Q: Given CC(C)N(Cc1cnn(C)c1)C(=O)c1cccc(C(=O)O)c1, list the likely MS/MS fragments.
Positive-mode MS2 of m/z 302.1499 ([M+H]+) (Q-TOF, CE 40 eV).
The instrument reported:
213.0671; 14
185.0717; 5
149.0245; 46 [C8H5O3+]
148.0400; 4 [C8H6NO2+]
133.0291; 74 [C8H5O2+]
121.0293; 11 [C7H5O2+]
109.0406; 14
105.0346; 17 [C7H5O+]
95.0613; 100 [C5H7N2+]
77.0393; 4 [C6H5+]
